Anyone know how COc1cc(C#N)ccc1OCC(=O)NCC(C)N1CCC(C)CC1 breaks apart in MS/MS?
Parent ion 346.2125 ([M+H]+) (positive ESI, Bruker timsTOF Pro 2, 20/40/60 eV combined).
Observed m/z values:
strong (>30%): 99.069 247.108 346.213
medium (5-30%): 70.066 84.045 98.061 100.113 126.129 140.144 146.025 147.032 162.056
weak (<5%): 71.073
CCS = 191.7
